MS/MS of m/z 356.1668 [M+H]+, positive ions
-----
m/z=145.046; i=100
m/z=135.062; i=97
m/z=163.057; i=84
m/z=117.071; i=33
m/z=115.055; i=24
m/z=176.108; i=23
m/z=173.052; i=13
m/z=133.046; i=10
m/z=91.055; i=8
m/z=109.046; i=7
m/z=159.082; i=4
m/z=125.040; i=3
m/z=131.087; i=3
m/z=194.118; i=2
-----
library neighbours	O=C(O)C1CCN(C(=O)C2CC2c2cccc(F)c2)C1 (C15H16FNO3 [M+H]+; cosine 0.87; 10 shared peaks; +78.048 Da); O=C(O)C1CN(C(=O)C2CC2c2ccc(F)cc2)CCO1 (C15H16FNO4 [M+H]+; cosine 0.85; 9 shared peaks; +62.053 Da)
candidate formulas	C16H26ClN5S (-0.6 ppm), C21H22FNO3 (+3.2 ppm), C13H23F6NO3 (+3.7 ppm); 52 CHNOPSFCl formulas within 10 ppm
formula	C21H22FNO3
diagnostic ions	109.046 = fluorobenzyl
smiles	O=C(O)CCC(Cc1ccccc1)NC(=O)C1CC1c1cccc(F)c1
instrument	Bruker timsTOF Pro 2
collision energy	40 eV
ccs	186.9
